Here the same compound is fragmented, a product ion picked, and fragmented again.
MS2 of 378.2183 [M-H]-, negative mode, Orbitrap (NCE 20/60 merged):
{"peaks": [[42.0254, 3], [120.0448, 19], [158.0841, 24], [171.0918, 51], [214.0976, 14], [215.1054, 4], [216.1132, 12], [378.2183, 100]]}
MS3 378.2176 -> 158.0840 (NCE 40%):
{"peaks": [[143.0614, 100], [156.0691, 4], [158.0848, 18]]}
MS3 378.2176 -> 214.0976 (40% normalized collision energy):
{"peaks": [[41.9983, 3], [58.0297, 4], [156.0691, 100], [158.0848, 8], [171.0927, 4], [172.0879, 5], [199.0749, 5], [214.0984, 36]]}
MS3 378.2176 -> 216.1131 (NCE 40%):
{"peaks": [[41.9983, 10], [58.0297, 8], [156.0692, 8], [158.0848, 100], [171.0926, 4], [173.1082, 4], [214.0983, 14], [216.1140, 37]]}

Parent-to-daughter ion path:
C23H28N3O2- -(C13H18NO2)-> C10H10N2-
C23H28N3O2- -(C11H16O)-> C12H12N3O-
C23H28N3O2- -(C11H14O)-> C12H14N3O-
formula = C23H29N3O2
name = N-[(4-BUTOXYPHENYL)METHYL]-3-(2-ETHYL-1H-1,3-BENZODIAZOL-5-YL)PROPANAMIDE
smiles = CCCCOc1ccc(CNC(=O)CCc2ccc3nc(CC)[nH]c3c2)cc1
